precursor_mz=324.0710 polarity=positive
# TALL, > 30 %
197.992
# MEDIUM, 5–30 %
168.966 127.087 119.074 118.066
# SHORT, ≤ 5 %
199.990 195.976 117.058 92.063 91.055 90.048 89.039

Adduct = [M+H]+
Formula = C14H18BrN3O
Fragments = 197.992 C8H9BrN+, 168.966 C7H6Br+, 127.087 C6H11N2O+, 119.074 C8H9N+, 118.066 C8H8N+, 117.058 C8H7N+, 91.055 C7H7+, 90.048 C7H6+
Smiles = Cc1cc(Br)ccc1NCc1nc(C(C)(C)C)no1
Name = 4-bromo-N-[(3-tert-butyl-1,2,4-oxadiazol-5-yl)methyl]-2-methylaniline
Instrument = Bruker timsTOF Pro 2
Collision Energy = 20/40/60 eV combined
Ccs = 171.7
